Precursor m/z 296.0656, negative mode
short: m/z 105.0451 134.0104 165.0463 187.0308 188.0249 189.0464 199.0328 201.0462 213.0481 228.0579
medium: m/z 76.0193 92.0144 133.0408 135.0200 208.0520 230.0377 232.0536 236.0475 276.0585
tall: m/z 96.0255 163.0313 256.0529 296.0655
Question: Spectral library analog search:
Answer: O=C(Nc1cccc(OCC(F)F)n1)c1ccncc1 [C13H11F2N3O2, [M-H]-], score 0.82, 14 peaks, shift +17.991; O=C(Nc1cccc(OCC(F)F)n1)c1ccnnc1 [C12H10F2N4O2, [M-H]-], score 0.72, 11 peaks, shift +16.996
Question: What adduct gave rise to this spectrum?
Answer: [M-H]-
Question: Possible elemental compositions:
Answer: C13H10F3N3O2 (+1.2 ppm), C10H12ClN7O2 (-4.1 ppm), C15H11N3O4 (-7.0 ppm), C9H16ClF4NO3 (-8.8 ppm); 44 CHNOPSFCl formulas within 10 ppm
Question: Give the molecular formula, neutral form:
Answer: C13H10F3N3O2
Question: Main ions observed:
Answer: 256.0529 C13H7FN3O2-, 163.0313 C8H4FN2O-, 96.0255 C5H3FN-
Question: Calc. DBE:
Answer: 9
Question: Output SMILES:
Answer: O=C(Nc1cccc(OCC(F)F)n1)c1cncc(F)c1
Question: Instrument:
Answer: Bruker timsTOF Pro 2
Question: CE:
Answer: stepped 20/40/60 eV
Question: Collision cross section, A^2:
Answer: 162.5
